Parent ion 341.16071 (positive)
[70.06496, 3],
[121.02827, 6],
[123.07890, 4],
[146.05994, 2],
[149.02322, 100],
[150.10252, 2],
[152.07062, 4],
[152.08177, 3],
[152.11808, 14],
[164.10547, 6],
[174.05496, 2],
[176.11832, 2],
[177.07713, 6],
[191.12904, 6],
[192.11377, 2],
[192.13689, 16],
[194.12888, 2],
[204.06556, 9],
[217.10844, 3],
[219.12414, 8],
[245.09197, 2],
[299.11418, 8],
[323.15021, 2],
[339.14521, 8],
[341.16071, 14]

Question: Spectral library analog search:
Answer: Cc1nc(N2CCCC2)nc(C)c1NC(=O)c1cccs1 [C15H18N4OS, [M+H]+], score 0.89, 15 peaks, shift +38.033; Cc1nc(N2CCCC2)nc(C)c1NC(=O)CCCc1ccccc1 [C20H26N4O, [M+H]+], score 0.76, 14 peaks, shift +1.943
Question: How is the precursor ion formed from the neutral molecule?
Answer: [M+H]+
Question: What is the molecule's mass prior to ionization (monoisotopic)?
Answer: 340.1535
Question: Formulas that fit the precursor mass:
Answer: C18H20N4O3 (-0.3 ppm), C18H28O2S2 (+1.1 ppm), C14H24F3N2O2P (+2.0 ppm), C13H29ClN4S2 (+3.6 ppm), C11H17FN10O2 (+4.2 ppm); 25 CHNOPSFCl formulas within 5 ppm
Question: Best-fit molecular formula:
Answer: C18H20N4O3
Question: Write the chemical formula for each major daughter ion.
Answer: 299.11418 C15H15N4O3+, 192.13689 C10H16N4+, 149.02322 C8H5O3+
Question: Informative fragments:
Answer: 70.06496 = pyrrolinium (proline/pyrrolidine immonium)
Question: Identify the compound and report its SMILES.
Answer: Cc1nc(N2CCCC2)nc(C)c1NC(=O)c1ccc2c(c1)OCO2
Question: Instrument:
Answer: Orbitrap ID-X
Question: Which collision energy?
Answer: 60% (normalized)
